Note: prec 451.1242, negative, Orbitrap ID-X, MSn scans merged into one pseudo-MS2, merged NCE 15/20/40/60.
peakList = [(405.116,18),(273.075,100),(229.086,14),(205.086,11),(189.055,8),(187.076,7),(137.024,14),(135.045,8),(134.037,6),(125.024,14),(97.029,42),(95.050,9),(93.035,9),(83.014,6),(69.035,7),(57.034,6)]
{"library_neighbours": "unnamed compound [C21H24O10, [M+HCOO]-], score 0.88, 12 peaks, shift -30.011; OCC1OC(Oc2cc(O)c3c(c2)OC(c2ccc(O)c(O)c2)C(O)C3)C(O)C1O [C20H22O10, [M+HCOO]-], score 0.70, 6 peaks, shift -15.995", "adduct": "[M+HCOO]-", "formula": "C20H22O9", "fragments": "273.075 C15H13O5-; 229.086 C14H13O3-; 137.024 C7H5O3-; 125.024 C6H5O3-; 97.029 C5H5O2-", "smiles": "OCC1OC(Oc2cc(O)c3c(c2)OC(c2ccc(O)cc2)C(O)C3)C(O)C1O"}
